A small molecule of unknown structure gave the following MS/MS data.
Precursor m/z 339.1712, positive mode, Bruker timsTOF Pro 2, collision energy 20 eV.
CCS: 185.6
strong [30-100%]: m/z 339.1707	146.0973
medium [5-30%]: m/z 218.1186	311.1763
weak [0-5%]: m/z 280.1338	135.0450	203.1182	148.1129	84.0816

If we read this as [M+H]+, the neutral should be 339.1712 - 1.0073 = 338.1639 Da.
45 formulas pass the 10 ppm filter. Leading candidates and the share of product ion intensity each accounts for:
C13H22N8OS +0.6 ppm, 100%
C17H23FN2O4 -0.8 ppm, 100%
C20H22N2O3 +2.6 ppm, 100%
Result: C20H22N2O3 (+2.6 ppm, RDBE 11). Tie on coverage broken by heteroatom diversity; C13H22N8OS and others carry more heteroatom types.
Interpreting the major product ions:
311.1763 C19H23N2O2+, loss of carbon monoxide (CO)
280.1338 C18H18NO2+, loss of C2H5NO
218.1186 C13H16NO2+, loss of C7H7NO
146.0973 C10H12N+, loss of C10H11NO3
135.0450 C8H7O2+, loss of C12H16N2O
Fragmentation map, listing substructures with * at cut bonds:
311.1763 *C(CCCN(*)c1ccccc1)N(C)Cc1ccc(C(=O)O)cc1
218.1186 *CCCC(*)N(C)Cc1ccc(C(=O)O)cc1
135.0450 *Cc1ccc(C(=O)O)cc1
Answer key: 4-{[methyl(2-oxo-1-phenylpiperidin-3-yl)amino]methyl}benzoic acid (C20H22N2O3); SMILES CN(Cc1ccc(C(=O)O)cc1)C1CCCN(c2ccccc2)C1=O
No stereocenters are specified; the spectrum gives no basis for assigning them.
